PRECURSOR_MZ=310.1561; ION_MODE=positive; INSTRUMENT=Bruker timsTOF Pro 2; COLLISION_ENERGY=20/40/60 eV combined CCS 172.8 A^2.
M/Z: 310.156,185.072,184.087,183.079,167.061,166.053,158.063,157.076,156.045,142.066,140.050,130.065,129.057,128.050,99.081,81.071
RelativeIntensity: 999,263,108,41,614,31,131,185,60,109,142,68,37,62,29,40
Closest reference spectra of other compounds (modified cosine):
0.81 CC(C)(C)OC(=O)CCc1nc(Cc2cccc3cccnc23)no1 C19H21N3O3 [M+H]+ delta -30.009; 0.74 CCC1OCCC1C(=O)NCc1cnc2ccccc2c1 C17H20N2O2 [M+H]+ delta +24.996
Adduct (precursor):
[M+H]+
MolecularFormula:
C18H19N3O2
SMILES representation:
CC1(c2nc(Cc3cccc4cccnc34)no2)CCOCC1
